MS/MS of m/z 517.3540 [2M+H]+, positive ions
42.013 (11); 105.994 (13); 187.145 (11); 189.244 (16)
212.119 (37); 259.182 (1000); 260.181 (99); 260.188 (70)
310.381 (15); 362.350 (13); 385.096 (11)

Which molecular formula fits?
C16H22N2O
Major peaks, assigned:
259.182 C16H23N2O+
Instrument:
Bruker timsTOF Pro 2
CE:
20 eV
Collision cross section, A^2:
226.0
